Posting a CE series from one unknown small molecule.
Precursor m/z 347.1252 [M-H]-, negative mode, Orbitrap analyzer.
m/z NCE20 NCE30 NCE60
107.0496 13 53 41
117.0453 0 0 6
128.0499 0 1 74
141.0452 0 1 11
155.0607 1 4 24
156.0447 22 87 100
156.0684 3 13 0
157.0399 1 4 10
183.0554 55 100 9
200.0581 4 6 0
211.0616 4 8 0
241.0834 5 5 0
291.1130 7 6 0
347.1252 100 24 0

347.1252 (C18H15N6O2-) rules the low-energy spectrum, and 156.0447 (C10H6NO-) rules the high-energy one.
1. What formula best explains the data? C18H16N6O2
2. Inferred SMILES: CC1=C(C(=O)OCc2ccccc2)C(c2ccccn2)n2nnnc2N1
